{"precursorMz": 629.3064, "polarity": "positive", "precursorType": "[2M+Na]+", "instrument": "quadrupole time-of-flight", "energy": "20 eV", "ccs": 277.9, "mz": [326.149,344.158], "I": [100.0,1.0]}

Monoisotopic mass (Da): 303.1583. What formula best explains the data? C16H21N3O3. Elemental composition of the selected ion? C32H42N6NaO6+.
